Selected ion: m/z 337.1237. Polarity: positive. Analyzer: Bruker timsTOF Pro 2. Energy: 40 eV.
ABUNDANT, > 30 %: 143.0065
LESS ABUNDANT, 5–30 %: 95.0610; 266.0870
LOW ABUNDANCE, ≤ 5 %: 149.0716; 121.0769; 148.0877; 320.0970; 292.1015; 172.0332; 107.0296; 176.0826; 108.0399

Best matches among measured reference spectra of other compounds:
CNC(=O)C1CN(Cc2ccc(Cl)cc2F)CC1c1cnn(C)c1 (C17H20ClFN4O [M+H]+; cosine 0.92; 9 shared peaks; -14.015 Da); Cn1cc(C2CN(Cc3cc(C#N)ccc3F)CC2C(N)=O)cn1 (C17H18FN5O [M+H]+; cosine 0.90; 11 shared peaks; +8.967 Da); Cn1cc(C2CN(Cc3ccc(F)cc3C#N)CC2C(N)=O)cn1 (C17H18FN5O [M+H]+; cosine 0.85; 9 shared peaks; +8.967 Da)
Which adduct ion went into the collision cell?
[M+H]+
Which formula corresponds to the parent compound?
C16H18ClFN4O
List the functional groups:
amide, tertiary amine, benzene ring, pyrrolidine, pyrazole, aryl fluoride, aryl chloride
Annotation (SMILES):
c1(C2CN(Cc3c(F)cccc3Cl)CC2C(N)=O)cnn(C)c1
